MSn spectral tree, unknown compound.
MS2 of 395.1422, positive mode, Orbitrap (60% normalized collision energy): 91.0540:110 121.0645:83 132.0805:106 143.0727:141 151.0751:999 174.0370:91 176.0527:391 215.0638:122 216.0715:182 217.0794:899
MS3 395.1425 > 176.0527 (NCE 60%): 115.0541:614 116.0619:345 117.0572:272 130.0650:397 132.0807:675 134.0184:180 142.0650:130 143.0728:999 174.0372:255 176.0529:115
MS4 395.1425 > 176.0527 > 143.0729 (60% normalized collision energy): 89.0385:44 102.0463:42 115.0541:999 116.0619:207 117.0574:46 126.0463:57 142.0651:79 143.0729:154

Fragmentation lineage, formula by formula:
C22H23N2O3S+ -(C12H13NO3)-> C10H10NS+ -(HS)-> C10H9N+
How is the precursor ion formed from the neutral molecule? [M+H]+. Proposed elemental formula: C22H22N2O3S. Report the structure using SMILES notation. COc1cc(CC(=O)N2CCc3cc(-c4csc(C)n4)ccc32)cc(OC)c1. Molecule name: 2-(3,5-DIMETHOXYPHENYL)-1-[5-(2-METHYL-1,3-THIAZOL-4-YL)-2,3-DIHYDRO-1H-INDOL-1-YL]ETHAN-1-ONE.
